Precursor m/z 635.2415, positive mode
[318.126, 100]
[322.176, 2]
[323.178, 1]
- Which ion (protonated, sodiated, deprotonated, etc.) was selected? [2M+H]+
- Neutral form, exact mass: 317.1176
- What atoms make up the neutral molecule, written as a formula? C16H16FN3O3
- double_bond_equivalents: 10
- MS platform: Bruker timsTOF Pro 2
- Energy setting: 20 eV
- Collision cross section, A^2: 236.9
